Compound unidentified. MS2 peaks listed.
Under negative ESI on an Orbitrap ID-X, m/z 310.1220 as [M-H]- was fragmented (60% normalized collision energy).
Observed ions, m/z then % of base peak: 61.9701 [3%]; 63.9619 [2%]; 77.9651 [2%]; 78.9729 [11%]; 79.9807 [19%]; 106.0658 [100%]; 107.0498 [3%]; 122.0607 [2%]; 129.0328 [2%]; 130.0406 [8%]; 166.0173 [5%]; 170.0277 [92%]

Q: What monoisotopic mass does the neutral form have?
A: 311.1304
Q: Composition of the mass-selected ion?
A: C14H20N3O3S-
Q: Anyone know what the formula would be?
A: C14H21N3O3S
Q: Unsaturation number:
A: 6
Q: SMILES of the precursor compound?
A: Cc1ccc(S(=O)(=O)NC(=O)NN2CCCCCC2)cc1
Q: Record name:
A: tolazamide
